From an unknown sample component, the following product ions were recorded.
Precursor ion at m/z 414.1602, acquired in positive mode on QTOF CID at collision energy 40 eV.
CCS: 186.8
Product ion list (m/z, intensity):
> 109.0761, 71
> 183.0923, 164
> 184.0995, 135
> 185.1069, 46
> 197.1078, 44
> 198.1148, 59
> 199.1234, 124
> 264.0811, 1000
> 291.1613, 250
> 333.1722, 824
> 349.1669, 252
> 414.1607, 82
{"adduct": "[M+H]+", "neutral_mass": "413.1522", "precursor_ion": "C20H24N5O3S+", "formula": "C20H23N5O3S", "rdbe": "12", "groups": "amide; sulfonamide; benzene ring; pyridine; pyrazole", "smiles": "Cc1nn(-c2ccc(S(N)(=O)=O)cc2)c(C)c1CCC(=O)NCc1ccncc1"}
